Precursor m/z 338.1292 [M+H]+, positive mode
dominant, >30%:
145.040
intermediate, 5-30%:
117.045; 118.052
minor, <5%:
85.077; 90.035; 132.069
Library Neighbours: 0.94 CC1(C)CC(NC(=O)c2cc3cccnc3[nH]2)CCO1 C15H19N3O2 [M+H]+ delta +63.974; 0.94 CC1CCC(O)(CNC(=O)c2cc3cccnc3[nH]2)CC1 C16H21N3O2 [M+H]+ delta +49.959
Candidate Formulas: C14H19N5O3S (+3.2 ppm), C20H20NO2P (-3.7 ppm), C18H21ClFNO2 (-7.6 ppm); 59 CHNOPSFCl formulas within 10 ppm
Formula: C14H19N5O3S
Smiles: CN(C)S(=O)(=O)N1CCN(C(=O)c2ccc3[nH]cnc3c2)CC1
Instrument: Bruker timsTOF Pro 2
Collision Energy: 40 eV
Ccs: 183.3
